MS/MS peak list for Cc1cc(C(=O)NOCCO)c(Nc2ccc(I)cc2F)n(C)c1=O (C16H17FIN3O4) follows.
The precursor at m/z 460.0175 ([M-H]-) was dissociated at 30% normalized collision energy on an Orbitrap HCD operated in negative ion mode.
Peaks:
377.973,"100.0"
126.904,"86.2"
397.979,"5.6"
41.998,"3.3"
350.962,"2.6"
378.981,"2.1"
